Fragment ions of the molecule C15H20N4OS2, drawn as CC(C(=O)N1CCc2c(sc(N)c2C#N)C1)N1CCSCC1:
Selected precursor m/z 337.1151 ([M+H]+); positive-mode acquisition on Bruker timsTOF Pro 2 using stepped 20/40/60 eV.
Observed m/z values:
| m/z | rel. int. | ion |
|---|---|---|
| 130.0693 | 100 | C6H12NS+ |
| 102.0381 | 27 | C4H8NS+ |
| 337.1159 | 21 | C15H21N4OS2+ |
| 74.0064 | 8 | C2H4NS+ |
| 128.0539 | 6 | C6H10NS+ |
| 132.0655 | 6 |  |
| 163.0335 | 4 | C8H7N2S+ |
| 175.0905 | 2 | C7H15N2OS+ |
CCS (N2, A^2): 184.2
